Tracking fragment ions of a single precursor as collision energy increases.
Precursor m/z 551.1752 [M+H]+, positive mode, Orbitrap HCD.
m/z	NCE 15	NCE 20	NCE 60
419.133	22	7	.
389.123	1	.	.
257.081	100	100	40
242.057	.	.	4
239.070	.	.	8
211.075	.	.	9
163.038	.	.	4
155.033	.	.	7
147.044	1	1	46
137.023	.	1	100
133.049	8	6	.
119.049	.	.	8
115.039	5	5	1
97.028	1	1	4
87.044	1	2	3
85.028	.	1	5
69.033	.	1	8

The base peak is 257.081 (C15H13O4+) when the collision energy is low and 137.023 (C7H5O3+) when it is high.
1. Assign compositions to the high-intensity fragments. 419.133 C21H23O9+; 257.081 C15H13O4+; 147.044 C9H7O2+; 137.023 C7H5O3+
2. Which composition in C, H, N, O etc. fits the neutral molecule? C26H30O13
3. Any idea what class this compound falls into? Flavonoids
4. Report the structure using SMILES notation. c1cc(O)ccc1C=CC(=O)c1ccc(OC2OC(CO)C(O)C(O)C2OC2OCC(O)(CO)C2O)cc1O
5. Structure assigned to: Licraside
6. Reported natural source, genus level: Glycyrrhiza
